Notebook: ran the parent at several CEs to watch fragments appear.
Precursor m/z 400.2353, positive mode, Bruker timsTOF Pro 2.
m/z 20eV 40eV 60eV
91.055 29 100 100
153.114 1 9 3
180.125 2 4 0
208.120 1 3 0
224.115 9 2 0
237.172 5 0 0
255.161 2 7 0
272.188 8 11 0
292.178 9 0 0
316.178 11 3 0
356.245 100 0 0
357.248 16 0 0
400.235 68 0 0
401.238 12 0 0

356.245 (C20H30N5O+) dominates at low energy and 91.055 (C7H7+) at high energy.
1. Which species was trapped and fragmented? [M+H]+
2. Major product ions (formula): 356.245 C20H30N5O+, 316.178 C16H22N5O2+, 272.188 C15H22N5+, 91.055 C7H7+
3. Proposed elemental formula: C21H29N5O3
4. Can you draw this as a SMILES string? CC(C)CC(=O)N1CCC(c2n[nH]c(CNC(=O)OCc3ccccc3)n2)CC1
5. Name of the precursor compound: benzyl N-({3-[1-(3-methylbutanoyl)piperidin-4-yl]-1H-1,2,4-triazol-5-yl}methyl)carbamate
